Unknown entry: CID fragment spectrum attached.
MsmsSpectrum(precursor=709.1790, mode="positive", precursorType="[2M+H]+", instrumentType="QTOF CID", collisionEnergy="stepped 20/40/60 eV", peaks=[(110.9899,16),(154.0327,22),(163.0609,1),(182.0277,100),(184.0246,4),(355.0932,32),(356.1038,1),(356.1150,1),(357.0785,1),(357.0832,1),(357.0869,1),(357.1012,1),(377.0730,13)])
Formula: C16H16F2N2O3S
Smiles: CN(CC(=O)NCc1cccc(OC(F)F)c1)C(=O)c1cccs1
